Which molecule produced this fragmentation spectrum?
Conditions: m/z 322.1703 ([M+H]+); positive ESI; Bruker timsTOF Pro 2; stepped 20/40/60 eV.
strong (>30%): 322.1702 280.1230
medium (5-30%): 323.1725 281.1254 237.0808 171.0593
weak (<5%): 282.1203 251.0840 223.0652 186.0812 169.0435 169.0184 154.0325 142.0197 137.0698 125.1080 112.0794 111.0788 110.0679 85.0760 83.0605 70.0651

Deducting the [M+H]+ adduct from the precursor gives 322.1703 - 1.0073 = 321.1630 Da.
Accurate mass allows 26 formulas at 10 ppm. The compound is C15H23N5OS (+2.2 ppm, 7 rings plus double bonds).
Which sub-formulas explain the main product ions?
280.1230 C12H18N5OS+, loss of propene (C3H6)
237.0808 C10H13N4OS+, loss of C5H11N
Everything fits 2-[4-(propan-2-yl)piperazin-1-yl]-7-propyl-5H-[1,3,4]thiadiazolo[3,2-a]pyrimidin-5-one, C15H23N5OS, SMILES C(C)Cc1cc(=O)n2nc(N3CCN(C(C)C)CC3)sc2n1.
